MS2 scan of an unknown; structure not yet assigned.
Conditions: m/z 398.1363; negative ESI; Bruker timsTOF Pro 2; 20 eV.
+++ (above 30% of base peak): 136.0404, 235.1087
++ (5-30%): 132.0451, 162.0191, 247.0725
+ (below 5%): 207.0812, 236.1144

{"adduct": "[M-H]-", "formula": "C20H21N3O6", "name": "N-(2,3-dihydro-1,4-benzodioxin-6-yl)-2-[N-ethyl-2-(2-nitrophenyl)acetamido]acetamide", "smiles": "CCN(CC(=O)Nc1ccc2c(c1)OCCO2)C(=O)Cc1ccccc1[N+](=O)[O-]"}
